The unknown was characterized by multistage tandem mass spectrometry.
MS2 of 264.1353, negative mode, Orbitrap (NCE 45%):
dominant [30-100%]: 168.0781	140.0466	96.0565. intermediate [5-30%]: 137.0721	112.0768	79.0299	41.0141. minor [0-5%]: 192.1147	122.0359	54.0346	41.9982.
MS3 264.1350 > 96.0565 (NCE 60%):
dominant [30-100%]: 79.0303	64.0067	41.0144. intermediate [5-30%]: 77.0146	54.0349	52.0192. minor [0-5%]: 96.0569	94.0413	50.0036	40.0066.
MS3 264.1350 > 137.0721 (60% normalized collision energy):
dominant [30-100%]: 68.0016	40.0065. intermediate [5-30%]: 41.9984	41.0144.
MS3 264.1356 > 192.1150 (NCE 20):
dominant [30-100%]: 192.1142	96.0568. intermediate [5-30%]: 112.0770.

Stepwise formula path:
C13H18N3O3- -(C9H12O3)-> C4H6N3-
C13H18N3O3- -(C6H9NO2)-> C7H9N2O-
C13H18N3O3- -(C3H4O2)-> C10H14N3O-
What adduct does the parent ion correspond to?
[M-H]-
Elemental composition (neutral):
C13H19N3O3
Structure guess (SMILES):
O=C(Nc1n[nH]c(C(=O)OCC)c1C)C(C)C1CC1
